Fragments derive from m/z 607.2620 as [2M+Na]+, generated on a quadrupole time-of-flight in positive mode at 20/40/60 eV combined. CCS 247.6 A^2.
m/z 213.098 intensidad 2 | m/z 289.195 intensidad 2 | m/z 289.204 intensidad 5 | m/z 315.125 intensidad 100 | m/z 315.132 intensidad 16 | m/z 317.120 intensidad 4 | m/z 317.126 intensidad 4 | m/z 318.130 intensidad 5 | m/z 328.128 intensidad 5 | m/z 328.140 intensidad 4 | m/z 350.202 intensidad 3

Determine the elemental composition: C14H20N4OS
